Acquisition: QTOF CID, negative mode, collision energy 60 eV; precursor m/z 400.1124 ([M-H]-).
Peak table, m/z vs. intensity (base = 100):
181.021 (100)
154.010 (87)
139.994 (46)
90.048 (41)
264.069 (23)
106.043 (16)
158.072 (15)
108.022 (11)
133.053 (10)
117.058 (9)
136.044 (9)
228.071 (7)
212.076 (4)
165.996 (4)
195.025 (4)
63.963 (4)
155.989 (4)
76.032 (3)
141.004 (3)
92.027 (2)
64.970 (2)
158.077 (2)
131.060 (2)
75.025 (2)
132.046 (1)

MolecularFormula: C15H23N5O4S2. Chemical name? N1,N1-diethyl-N4-[1-(4-methyl-4H-1,2,4-triazol-3-yl)ethyl]benzene-1,4-disulfonamide. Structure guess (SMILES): CCN(CC)S(=O)(=O)c1ccc(S(=O)(=O)NC(C)c2nncn2C)cc1.
